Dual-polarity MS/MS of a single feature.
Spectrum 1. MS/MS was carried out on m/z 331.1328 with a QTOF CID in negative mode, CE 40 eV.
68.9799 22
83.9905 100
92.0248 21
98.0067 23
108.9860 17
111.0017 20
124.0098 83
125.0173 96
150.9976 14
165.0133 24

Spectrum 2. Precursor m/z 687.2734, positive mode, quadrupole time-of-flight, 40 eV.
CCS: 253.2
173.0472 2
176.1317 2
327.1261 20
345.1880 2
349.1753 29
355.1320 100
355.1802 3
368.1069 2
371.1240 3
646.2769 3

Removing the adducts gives 332.1401 from 331.1328 as [M-H]-, 332.1421 from 687.2734 as [2M+Na]+.
formula	C15H20N6OS
fragments	from the [2M+Na]+ precursor, 355.1320 C15H20N6NaOS+
smiles	CC(C)=CC1C(C(=O)NCc2nc(-c3nn[nH]n3)cs2)C1(C)C
